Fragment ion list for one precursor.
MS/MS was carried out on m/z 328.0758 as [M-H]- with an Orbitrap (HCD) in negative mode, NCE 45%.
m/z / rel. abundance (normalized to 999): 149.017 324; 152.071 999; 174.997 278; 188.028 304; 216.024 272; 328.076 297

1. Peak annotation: 216.024 C10H6N3OS-, 174.997 C8H3N2OS-, 152.071 C8H10NO2-
2. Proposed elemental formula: C16H15N3O3S
3. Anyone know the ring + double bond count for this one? 11
4. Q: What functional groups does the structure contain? amide, benzene ring, thiazole
5. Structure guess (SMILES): O=C(Nc1ccc2ncsc2c1)c1coc(C2CCOCC2)n1
